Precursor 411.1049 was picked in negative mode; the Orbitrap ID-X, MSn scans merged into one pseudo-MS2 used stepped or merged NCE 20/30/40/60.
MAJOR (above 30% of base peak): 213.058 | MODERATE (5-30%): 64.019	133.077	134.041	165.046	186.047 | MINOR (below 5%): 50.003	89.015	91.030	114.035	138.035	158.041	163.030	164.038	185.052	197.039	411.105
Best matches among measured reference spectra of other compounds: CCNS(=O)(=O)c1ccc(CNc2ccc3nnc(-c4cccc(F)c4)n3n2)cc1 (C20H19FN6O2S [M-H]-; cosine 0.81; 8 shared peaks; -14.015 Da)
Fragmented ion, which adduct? [M-H]-
Formula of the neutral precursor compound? C19H17FN6O2S
Precursor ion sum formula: C19H16FN6O2S-
Suggested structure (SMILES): CNS(=O)(=O)c1ccc(CNc2ccc3nnc(-c4ccccc4F)n3n2)cc1
